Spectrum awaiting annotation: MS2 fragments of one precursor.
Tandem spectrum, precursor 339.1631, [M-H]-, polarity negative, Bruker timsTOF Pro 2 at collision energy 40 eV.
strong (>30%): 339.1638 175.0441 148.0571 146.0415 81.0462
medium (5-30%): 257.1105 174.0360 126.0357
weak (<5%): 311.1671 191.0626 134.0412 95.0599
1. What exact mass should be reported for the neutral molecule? 340.1699
2. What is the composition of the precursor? C19H20FN4O-
3. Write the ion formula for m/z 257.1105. C15H14FN2O-
4. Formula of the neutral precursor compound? C19H21FN4O
5. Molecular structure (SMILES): Cc1cnn(CC2CCCN2C(=O)Cc2c[nH]c3cc(F)ccc23)c1
